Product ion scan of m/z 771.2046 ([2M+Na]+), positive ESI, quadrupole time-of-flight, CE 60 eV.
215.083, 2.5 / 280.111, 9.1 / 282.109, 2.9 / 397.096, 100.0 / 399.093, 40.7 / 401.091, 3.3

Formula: C16H23ClN2O4S
Groups: amide, methoxy, sulfonamide, benzene ring, piperidine, aryl chloride
Smiles: COc1ccc(Cl)cc1CC(=O)N1CCCCC1CNS(C)(=O)=O
Name: N-({1-[2-(5-chloro-2-methoxyphenyl)acetyl]piperidin-2-yl}methyl)methanesulfonamide
